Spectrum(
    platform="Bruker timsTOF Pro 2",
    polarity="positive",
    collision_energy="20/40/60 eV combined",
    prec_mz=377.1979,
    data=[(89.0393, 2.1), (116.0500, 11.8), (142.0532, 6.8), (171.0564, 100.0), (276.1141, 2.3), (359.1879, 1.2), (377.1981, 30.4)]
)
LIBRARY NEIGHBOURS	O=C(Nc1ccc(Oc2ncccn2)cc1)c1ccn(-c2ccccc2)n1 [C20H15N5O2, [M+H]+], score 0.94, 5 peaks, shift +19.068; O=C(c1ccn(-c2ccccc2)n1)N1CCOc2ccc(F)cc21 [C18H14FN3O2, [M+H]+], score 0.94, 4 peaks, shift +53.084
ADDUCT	[M+H]+
CANDIDATE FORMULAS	C22H24N4O2 (+1.9 ppm), C22H32OS2 (+3.1 ppm), C17H25ClN8 (+4.1 ppm), C27H24N2 (-8.8 ppm); 70 CHNOPSFCl formulas within 10 ppm
FORMULA	C22H24N4O2
NAME	N-{4-[(diethylcarbamoyl)methyl]phenyl}-1-phenyl-1H-pyrazole-3-carboxamide
SMILES	c1ccc(-n2ccc(C(=O)Nc3ccc(CC(=O)N(CC)CC)cc3)n2)cc1
